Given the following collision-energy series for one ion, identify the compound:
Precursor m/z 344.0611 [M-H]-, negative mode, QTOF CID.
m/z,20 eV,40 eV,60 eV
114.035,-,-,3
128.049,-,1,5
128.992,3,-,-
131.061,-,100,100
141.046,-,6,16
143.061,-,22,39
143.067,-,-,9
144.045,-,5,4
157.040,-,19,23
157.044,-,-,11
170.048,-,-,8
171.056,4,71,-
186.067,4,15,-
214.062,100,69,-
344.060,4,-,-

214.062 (C11H8N3O2-) dominates at low energy and 131.061 (C8H7N2-) at high energy.
Formula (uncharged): C17H13ClFN3O2. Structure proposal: O=C(CNC(=O)c1c(F)cccc1Cl)Nc1cccc2[nH]ccc12.
